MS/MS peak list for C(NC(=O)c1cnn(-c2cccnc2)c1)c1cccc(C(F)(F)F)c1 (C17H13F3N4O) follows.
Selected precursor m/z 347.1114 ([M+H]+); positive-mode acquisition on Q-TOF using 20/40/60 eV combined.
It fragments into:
**Big peaks** 347.113 [C17H14F3N4O+]
**Mid-size peaks** 145.040; 172.052 [C9H6N3O+]; 284.100
**Small peaks** 79.042; 105.045; 117.045; 121.041; 144.056; 159.043 [C8H6F3+]; 327.106 [C17H13F2N4O+]
Collision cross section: 192.6
